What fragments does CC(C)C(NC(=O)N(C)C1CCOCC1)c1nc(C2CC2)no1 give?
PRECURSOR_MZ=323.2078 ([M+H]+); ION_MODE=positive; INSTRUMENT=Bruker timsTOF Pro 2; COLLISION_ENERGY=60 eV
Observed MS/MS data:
| mass/charge | Abund | Ion |
| :--- | :--- | :--- |
| 65.0391 | 0.04 | C5H5+ |
| 67.0550 | 0.15 | C5H7+ |
| 72.0814 | 0.03 | C4H10N+ |
| 83.0493 | 1.00 | C5H7O+ |
| 84.0812 | 0.02 | C5H10N+ |
| 85.0649 | 0.12 | C5H9O+ |
| 105.0705 | 0.04 |  |
| 116.1074 | 0.02 | C6H14NO+ |
CCS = 181.4
